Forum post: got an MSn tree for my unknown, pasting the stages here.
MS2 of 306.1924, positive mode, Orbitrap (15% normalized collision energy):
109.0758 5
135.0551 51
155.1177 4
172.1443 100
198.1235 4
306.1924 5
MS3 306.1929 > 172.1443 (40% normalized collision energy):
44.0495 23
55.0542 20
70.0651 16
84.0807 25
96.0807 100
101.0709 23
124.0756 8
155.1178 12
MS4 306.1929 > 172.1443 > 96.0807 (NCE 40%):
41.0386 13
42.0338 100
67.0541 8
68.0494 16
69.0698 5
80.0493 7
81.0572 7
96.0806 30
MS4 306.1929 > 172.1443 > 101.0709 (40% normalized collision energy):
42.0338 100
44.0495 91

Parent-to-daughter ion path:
C15H24N5O2+ -(C7H6N2O)-> C8H18N3O+ -(C2H8N2O)-> C6H10N+
C15H24N5O2+ -(C7H6N2O)-> C8H18N3O+ -(C4H9N)-> C4H9N2O+
adduct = [M+H]+
formula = C15H23N5O2
smiles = CNC(=O)CN1CCC(NC(=O)Nc2ccnc(C)c2)CC1
